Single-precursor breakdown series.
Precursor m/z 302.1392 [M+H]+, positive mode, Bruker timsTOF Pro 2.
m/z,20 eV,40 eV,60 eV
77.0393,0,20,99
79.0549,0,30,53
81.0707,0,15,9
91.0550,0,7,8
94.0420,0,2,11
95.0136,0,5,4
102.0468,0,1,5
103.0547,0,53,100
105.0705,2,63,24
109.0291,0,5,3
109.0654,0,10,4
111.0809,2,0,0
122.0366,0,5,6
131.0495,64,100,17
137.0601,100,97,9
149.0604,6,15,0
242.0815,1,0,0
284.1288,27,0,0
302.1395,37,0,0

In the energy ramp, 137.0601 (C8H9O2+) starts as the base peak and 103.0547 (C8H7+) ends as it.
Q: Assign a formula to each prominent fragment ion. 284.1288 C17H18NO3+; 149.0604 C9H9O2+; 137.0601 C8H9O2+; 131.0495 C9H7O+; 109.0654 C7H9O+; 105.0705 C8H9+; 103.0547 C8H7+; 94.0420 C6H6O+
Predicted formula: C17H19NO4
Candidate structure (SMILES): CC(C)c1occc1C(=O)NCCc1ccc(C(=O)O)cc1
Which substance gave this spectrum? 4-(2-{[2-(propan-2-yl)furan-3-yl]formamido}ethyl)benzoic acid
